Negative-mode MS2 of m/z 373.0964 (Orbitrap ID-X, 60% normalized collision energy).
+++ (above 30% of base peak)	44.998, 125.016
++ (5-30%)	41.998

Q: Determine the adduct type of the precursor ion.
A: [M+HCOO]-
Q: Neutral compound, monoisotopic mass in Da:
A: 328.0979
Q: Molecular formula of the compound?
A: C18H17ClN2O2
Q: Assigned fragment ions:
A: 41.998 CNO-
Q: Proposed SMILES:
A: O=C(Cc1ccc(Cl)cc1)NC1CC(=O)N(c2ccccc2)C1
Q: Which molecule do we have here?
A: 2-(4-chlorophenyl)-N-(5-oxo-1-phenylpyrrolidin-3-yl)acetamide
